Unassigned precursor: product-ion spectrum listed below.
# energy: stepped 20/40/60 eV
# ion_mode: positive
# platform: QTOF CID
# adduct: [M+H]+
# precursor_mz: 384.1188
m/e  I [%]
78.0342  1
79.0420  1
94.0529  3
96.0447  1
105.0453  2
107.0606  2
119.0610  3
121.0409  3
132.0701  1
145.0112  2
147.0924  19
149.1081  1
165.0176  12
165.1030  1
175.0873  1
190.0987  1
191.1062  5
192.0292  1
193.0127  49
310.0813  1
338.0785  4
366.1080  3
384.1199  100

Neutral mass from [M+H]+: 384.1188 - 1.0073 = 383.1115 Da.
10 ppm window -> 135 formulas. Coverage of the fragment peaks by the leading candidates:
C19H17N3O6 -0.6 ppm, 100%
C14H18ClN7O4 +1.7 ppm, 100%
C13H18N7O5P +2.1 ppm, 100%
C20H18FN3O2S +3.0 ppm, 100%
Both C20H18FN3O2S and C19H17N3O6 account for the product ions equally. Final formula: C20H18FN3O2S (+3.0 ppm, RDBE 13).
Assign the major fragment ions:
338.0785 C18H13FN3OS+, loss of C2H6O
193.0127 C10H6FOS+, loss of C10H13N3O
165.0176 C9H6FS+, loss of C11H13N3O2
Bond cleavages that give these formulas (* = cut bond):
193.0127 *C(=O)c1sc2cccc(F)c2c1C
165.0176 *c1sc2cccc(F)c2c1C
What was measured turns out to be N1(c2cccnc2)CCCC(NC(=O)c2sc3cccc(F)c3c2C)C1=O, i.e. C20H18FN3O2S.
